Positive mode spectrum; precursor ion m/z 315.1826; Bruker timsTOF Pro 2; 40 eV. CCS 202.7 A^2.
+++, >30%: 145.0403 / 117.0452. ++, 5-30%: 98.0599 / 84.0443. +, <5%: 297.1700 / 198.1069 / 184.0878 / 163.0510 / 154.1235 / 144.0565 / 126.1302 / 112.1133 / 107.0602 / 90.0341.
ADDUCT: [M+H]+
FORMULA: C17H22N4O2
SMILES: c12cccn1cnc(C(=O)NC1CCC(=O)NC1C(C)(C)C)c2
